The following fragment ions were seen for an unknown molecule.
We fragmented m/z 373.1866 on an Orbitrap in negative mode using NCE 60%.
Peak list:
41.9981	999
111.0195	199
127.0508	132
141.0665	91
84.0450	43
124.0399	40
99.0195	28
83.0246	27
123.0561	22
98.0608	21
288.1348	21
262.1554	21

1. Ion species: [M-H]-
2. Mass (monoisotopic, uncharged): 374.1954
3. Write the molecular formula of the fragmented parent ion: C19H25N4O4-
4. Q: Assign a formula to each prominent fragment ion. 141.0665 C6H9N2O2-; 127.0508 C5H7N2O2-; 124.0399 C6H6NO2-; 111.0195 C4H3N2O2-; 84.0450 C4H6NO-; 41.9981 CNO-
5. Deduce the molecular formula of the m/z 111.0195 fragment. C4H3N2O2-
6. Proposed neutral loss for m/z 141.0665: C13H16N2O2
7. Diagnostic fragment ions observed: 41.9981 = cyanate
8. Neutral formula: C19H26N4O4
9. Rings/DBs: 9
10. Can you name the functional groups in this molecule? amide, imide, methoxy, aniline nitrogen, urea, benzene ring, piperidine
11. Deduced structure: COc1ccccc1N1CCC(NC(=O)CN2C(=O)NC(C)(C)C2=O)CC1
